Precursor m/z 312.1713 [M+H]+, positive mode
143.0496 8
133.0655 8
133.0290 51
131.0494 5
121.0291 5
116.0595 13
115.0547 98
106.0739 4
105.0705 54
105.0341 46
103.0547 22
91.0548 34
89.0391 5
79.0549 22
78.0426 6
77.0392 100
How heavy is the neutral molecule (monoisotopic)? 311.1634
Write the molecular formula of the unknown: C18H21N3O2
Do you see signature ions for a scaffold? 105.0341 = benzoyl, 77.0392 = phenyl
Output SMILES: O=C(c1ccccc1OC1CC1)N1CCCC(c2ncc[nH]2)C1
Name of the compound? 1-(2-cyclopropoxybenzoyl)-3-(1H-imidazol-2-yl)piperidine
MS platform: Bruker timsTOF Pro 2
Energy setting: 60 eV
Collision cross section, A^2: 172.9
